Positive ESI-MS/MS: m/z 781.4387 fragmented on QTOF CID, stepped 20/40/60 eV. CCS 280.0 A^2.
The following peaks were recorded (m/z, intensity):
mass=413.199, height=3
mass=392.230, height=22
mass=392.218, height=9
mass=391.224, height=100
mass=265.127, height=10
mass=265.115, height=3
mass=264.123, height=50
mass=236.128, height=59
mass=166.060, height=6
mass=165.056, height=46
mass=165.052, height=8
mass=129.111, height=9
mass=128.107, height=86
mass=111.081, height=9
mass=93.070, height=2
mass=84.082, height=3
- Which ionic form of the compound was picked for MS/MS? [2M+H]+
- What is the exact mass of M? 390.2155
- Best-fit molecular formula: C21H30N2O5
- Major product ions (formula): 391.224 C21H31N2O5+, 236.128 C13H18NO3+, 128.107 C7H14NO+
- RDBE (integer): 8
- Propose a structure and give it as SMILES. O=C(NC(C(=O)NC1CC2OCCCC12)C(C)C)c1cc(OC)cc(OC)c1
- Annotated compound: 2-[(3,5-dimethoxyphenyl)formamido]-3-methyl-N-{2-oxabicyclo[4.2.0]octan-7-yl}butanamide
